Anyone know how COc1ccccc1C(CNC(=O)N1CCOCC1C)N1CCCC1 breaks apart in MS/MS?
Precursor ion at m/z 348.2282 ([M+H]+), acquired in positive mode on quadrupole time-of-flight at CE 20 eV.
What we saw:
# HIGH (over 30%)
277.155; 348.229
# MID (5 to 30%)
128.071; 176.071; 247.145
CCS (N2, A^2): 186.3
